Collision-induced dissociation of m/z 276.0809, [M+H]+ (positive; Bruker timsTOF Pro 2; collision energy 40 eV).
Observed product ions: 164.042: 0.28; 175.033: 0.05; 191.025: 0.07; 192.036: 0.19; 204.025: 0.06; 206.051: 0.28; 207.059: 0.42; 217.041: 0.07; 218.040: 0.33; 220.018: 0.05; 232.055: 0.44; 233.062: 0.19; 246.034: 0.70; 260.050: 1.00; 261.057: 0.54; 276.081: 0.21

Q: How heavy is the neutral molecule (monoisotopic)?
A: 275.0728
Q: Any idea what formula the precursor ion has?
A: C13H14N3O2S+
Q: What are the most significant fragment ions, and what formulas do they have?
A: 261.057 C12H11N3O2S+; 260.050 C12H10N3O2S+; 246.034 C11H8N3O2S+; 232.055 C11H10N3OS+; 218.040 C10H8N3OS+; 207.059 C10H11N2OS+; 206.051 C10H10N2OS+; 164.042 C8H8N2S+
Q: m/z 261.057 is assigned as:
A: C12H11N3O2S+
Q: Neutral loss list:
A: CH3 (a methyl radical) to 261.057
Q: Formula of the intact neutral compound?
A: C13H13N3O2S
Q: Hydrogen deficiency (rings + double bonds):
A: 9
Q: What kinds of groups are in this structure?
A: thiophene; pyrimidine
Q: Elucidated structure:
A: CC(C)(C)c1cc2c(=O)[nH]c(-c3ccon3)nc2s1
